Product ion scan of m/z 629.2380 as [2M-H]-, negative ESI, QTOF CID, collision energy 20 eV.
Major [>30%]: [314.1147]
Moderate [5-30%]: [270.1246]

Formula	C16H17N3O4
Precursor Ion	C32H33N6O8-
Fragments	314.1147 C16H16N3O4-; 270.1246 C15H16N3O2-
Smiles	c1nc(C(=O)O)cnc1C(=O)NC(C)C(O)Cc1ccccc1
